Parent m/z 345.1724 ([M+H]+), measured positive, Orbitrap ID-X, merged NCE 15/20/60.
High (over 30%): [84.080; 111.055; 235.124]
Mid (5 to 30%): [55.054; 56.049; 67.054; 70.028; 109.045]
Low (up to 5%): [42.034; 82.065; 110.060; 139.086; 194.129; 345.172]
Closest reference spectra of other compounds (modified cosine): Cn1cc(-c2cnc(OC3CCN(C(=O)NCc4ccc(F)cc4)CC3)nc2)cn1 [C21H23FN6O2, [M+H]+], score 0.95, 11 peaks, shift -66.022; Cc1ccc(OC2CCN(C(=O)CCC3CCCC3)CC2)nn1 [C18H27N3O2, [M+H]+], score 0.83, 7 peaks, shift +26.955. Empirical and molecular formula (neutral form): C18H21FN4O2. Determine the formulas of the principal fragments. 235.124 C13H16FN2O+; 111.055 C5H7N2O+; 109.045 C7H6F+; 84.080 C5H10N+; 70.028 C3H4NO+; 67.054 C5H7+; 56.049 C3H6N+; 55.054 C4H7+. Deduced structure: Cc1nccc(OC2CCN(C(=O)NCc3ccc(F)cc3)CC2)n1.
